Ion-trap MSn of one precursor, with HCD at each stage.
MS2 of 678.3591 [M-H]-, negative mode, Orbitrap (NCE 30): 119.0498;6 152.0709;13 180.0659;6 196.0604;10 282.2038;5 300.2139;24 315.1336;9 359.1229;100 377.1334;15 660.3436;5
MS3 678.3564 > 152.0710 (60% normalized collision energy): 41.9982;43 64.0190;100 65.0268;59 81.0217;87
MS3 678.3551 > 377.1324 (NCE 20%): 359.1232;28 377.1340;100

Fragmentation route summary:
C30H48N9O9- -(C22H38N8O7)-> C8H10NO2-
1. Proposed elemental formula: C30H49N9O9
2. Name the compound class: Carboxylic acids and derivatives / Amino acids, peptides, and analogues
3. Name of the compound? Thymopentin
4. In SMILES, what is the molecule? CC(C)C(NC(=O)C(CC(=O)O)NC(=O)C(CCCCN)NC(=O)C(N)CCCN=C(N)N)C(=O)NC(Cc1ccc(O)cc1)C(=O)O
